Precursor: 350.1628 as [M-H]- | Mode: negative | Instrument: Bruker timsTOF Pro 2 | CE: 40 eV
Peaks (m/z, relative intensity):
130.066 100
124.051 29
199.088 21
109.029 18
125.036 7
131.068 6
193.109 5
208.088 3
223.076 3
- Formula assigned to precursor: C19H20N5O2-
- m/z 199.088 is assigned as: C12H11N2O-
- Assigned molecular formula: C19H21N5O2
- Name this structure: 2-[4-(6-methoxypyrimidin-4-yl)piperazine-1-carbonyl]-6-methyl-1H-indole
- Molecular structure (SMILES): COc1cc(N2CCN(C(=O)c3cc4ccc(C)cc4[nH]3)CC2)ncn1
